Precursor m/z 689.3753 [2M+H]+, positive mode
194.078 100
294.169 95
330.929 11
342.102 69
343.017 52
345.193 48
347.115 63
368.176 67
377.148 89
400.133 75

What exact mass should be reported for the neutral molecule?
344.1848
Provide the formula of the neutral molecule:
C18H24N4O3
Degree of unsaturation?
9
MS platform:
Bruker timsTOF Pro 2
Which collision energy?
40 eV
Collision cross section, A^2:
242.8
